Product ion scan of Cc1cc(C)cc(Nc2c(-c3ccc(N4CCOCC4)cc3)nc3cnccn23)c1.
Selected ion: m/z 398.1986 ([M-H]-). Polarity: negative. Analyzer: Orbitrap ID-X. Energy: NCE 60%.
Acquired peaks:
strong (>30%): 221.082 [C13H9N4-] 222.077 [C12H8N5-] 248.092 [C14H10N5-] 327.146 [C20H17N5-] 352.154 [C22H18N5-] 354.169 [C22H20N5-]
medium (5-30%): 105.033 398.199
